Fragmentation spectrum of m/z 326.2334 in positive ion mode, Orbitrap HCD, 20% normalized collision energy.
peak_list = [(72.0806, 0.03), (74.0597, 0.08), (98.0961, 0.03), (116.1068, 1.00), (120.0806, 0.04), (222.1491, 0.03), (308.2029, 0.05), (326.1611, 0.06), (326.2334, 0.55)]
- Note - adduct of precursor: [M+H]+
- what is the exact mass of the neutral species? 325.2253
- Provide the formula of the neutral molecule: C18H31NO4
- Precursor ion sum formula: C18H32NO4+
- Chemical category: Benzene and substituted derivatives / Benzylethers
- Name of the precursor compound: Bisoprolol
- Which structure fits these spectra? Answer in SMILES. CC(C)NCC(O)COc1ccc(COCCOC(C)C)cc1
